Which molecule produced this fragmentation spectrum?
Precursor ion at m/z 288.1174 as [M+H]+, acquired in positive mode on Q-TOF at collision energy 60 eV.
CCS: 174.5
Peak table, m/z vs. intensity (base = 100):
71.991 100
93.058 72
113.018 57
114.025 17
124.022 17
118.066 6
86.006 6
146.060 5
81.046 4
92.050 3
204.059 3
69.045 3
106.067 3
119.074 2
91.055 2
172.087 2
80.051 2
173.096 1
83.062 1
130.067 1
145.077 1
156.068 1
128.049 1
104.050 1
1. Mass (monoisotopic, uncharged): 287.1092
2. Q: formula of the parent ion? C15H18N3OS+
3. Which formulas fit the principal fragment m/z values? 114.025 C4H6N2S+, 113.018 C4H5N2S+, 93.058 C6H7N+
4. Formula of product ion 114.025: C4H6N2S+
5. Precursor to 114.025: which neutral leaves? C11H12NO
6. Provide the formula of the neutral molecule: C15H17N3OS
7. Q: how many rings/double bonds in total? 9
8. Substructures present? amide, benzene ring, imidazole
9. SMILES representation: Cn1ccnc1Sc1ccc(NC(=O)C2CCC2)cc1
